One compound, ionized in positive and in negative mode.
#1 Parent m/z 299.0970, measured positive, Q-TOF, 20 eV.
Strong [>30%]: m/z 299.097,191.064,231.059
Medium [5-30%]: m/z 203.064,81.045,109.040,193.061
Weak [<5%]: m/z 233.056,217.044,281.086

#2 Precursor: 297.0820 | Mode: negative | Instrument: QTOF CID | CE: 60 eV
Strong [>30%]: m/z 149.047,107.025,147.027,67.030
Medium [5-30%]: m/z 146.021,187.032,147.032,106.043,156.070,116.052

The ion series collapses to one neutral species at 298.0897 from 299.0970 as [M+H]+, 298.0893 from 297.0820 as [M-H]-.
So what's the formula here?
C15H14N4OS
MS2 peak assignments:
from the [M-H]- precursor, 187.032 C10H7N2S-, 107.025 C5H3N2O-, 106.043 C5H4N3-, 67.030 C3H3N2-
Annotation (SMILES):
Cc1ccc(-c2csc(NC(=O)Cn3cccn3)n2)cc1
